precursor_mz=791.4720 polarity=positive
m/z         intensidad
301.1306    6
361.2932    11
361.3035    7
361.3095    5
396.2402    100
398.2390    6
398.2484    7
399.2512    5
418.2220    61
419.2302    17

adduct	[2M+H]+
neutral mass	395.2321
formula	C22H29N5O2
instrument	Bruker timsTOF Pro 2
collision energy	40 eV
ccs	275.1
